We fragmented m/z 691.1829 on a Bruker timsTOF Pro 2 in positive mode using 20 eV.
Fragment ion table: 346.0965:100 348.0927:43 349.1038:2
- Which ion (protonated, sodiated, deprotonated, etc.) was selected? [2M+H]+
- What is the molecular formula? C17H16ClN3O3
